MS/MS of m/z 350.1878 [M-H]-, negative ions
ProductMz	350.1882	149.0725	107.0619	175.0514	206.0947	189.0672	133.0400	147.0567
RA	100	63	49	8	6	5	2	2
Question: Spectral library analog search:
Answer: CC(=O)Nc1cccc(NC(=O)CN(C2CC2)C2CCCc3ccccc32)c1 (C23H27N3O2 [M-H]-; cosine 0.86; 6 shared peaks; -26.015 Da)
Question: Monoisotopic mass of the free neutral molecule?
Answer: 351.1947
Question: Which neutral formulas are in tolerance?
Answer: C21H25N3O2 (+1.1 ppm), C11H23F2N9O2 (+2.3 ppm), C10H25N9O5 (-7.9 ppm), C13H26FN5O5 (+9.3 ppm); 32 CHNOPSFCl formulas within 10 ppm
Question: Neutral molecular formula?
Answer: C21H25N3O2
Question: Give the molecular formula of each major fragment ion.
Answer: 206.0947 C10H12N3O2-; 189.0672 C10H9N2O2-; 175.0514 C9H7N2O2-; 149.0725 C8H9N2O-; 107.0619 C6H7N2-
Question: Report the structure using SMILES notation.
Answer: CCC1Cc2ccccc2CN1CC(=O)Nc1cccc(NC(C)=O)c1
Question: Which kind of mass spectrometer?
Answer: Bruker timsTOF Pro 2
Question: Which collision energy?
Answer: 20/40/60 eV combined
Question: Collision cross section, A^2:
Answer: 193.9
